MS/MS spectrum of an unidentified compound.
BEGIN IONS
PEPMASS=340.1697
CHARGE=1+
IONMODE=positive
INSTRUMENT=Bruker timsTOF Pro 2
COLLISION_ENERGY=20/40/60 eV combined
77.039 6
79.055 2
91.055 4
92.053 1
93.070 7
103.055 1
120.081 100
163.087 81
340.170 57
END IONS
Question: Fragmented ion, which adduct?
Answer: [M+H]+
Question: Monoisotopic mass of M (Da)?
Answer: 339.1617
Question: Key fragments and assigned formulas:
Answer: 163.087 C9H11N2O+; 120.081 C8H10N+; 93.070 C7H9+; 91.055 C7H7+; 77.039 C6H5+
Question: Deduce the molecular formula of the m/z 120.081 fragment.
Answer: C8H10N+
Question: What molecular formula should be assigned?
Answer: C16H25N3O3S
Question: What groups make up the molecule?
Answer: urea, pyridine
Question: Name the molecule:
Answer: N-[(5,6-dimethylpyridin-2-yl)methyl]-7,7-dimethyl-1,1-dioxo-1lambda6,4-thiazepane-4-carboxamide
Question: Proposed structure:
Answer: c1cc(C)c(C)nc1CNC(=O)N1CCC(C)(C)S(=O)(=O)CC1
